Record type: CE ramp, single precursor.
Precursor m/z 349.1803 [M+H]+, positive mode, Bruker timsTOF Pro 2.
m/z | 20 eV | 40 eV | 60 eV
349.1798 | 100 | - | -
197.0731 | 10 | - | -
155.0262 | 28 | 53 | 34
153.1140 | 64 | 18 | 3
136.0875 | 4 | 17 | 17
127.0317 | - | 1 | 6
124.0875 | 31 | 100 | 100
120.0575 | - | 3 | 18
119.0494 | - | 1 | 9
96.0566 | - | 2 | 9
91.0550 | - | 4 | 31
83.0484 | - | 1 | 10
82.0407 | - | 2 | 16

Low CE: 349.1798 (C18H26ClN4O+) most intense. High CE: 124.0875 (C6H10N3+) most intense.
FRAGMENTS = 155.0262 C8H8ClO+; 153.1140 C7H13N4+; 136.0875 C7H10N3+; 124.0875 C6H10N3+; 91.0550 C7H7+; 82.0407 C3H4N3+
FORMULA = C18H25ClN4O
SMILES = CC(C)Oc1ccc(C(C)NCc2nnc3n2CCCC3)cc1Cl
NAME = {1-[3-chloro-4-(propan-2-yloxy)phenyl]ethyl}({5H,6H,7H,8H-[1,2,4]triazolo[4,3-a]pyridin-3-yl}methyl)amine
